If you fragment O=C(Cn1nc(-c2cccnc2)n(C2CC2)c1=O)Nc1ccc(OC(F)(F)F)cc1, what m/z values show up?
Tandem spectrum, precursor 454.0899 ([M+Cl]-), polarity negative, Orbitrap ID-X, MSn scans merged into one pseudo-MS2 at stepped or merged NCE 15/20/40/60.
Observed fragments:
mz_array: [41.9983, 82.0297, 84.9905, 103.0301, 111.0562, 157.0644, 160.0388, 161.0467, 172.0877, 173.0466, 176.0324, 201.0777, 231.0382, 258.0253, 418.1132, 454.0909]
intensity_array: [22, 5, 39, 2, 13, 5, 3, 3, 13, 5, 26, 50, 31, 100, 78, 10]
ion: ["CNO-", null, "CF3O-", null, null, null, null, "C7H5N4O-", null, "C8H5N4O-", "C7H5F3NO-", "C10H9N4O-", null, null, "C19H15F3N5O3-", null]
